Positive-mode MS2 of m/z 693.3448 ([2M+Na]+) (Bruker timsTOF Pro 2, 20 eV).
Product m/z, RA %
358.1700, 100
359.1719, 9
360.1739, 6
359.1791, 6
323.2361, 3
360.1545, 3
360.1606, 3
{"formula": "C16H25N5OS", "rdbe": "7"}
